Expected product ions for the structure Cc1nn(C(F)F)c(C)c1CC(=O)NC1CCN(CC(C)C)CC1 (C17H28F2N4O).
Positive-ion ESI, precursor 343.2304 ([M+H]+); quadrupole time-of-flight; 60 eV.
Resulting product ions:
187.069;6 / 181.134;3 / 159.074;76 / 141.083;8 / 140.144;35 / 139.067;2 / 138.129;6 / 136.113;2 / 125.121;5 / 123.092;4 / 121.077;2 / 110.097;16 / 109.077;100 / 98.098;12 / 98.041;4 / 94.066;3 / 86.097;2 / 84.082;39 / 82.066;15 / 80.050;3
